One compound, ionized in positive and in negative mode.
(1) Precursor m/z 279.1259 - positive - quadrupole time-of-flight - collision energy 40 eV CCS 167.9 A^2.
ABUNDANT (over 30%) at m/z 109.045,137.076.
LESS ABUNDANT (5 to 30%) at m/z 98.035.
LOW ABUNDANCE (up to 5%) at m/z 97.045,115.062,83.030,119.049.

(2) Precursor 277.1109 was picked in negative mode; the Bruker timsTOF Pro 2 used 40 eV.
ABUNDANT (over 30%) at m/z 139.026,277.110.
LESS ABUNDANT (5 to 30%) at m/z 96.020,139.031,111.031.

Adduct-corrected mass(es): 278.1186 from 279.1259 as [M+H]+; 278.1182 from 277.1109 as [M-H]-.
Question: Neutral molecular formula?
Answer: C13H15FN4O2
Question: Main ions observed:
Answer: from the [M-H]- precursor, 139.026 C4H3N4O2-, 111.031 C3H3N4O-, 96.020 C3H2N3O-
Question: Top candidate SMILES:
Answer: CC(C)(C(=O)NCc1n[nH]c(=O)[nH]1)c1ccc(F)cc1
